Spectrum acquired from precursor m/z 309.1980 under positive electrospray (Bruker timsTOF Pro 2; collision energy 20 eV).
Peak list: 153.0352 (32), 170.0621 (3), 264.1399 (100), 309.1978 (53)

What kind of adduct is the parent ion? [M+H]+
Formula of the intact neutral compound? C17H25FN2O2
Inferred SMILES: COc1ccc(C(=O)NCC2(N(C)C)CCCCC2)cc1F
